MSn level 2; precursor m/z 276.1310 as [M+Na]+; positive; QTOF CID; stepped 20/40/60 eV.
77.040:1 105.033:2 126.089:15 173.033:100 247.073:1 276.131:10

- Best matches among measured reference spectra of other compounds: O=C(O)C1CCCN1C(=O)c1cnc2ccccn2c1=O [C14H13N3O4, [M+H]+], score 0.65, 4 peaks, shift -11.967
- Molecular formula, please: C12H19N3O3
- Main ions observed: 173.033 C7H6N2NaO2+, 126.089 C5H13NNaO+
- Seeing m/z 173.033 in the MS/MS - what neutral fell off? C5H13NO
- Compound: 3-(4-hydroxy-2-methylbutan-2-yl)-1-(1-methyl-2-oxo-1,2-dihydropyridin-3-yl)urea
- Compound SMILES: Cn1cccc(NC(=O)NC(C)(C)CCO)c1=O
